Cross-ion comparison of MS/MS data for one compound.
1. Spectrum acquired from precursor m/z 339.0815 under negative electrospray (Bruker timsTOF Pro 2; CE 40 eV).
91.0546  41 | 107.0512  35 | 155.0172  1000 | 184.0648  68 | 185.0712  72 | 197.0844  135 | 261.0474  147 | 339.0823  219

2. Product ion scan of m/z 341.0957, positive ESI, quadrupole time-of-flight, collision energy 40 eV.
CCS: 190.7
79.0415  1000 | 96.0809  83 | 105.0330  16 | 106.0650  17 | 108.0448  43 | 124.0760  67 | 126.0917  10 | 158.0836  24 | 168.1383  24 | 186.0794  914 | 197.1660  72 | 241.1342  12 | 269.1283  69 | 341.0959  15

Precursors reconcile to 340.0888 from 339.0815 as [M-H]-; 340.0884 from 341.0957 as [M+H]+.
- Formula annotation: C18H16N2O3S
- Which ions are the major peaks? from the [M+H]+ precursor, 186.0794 C11H10N2O+; 108.0448 C6H6NO+; 79.0415 C5H5N+
- Structure, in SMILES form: Cc1cccc(S(=O)(=O)Nc2ccc(Oc3ccncc3)cc2)c1
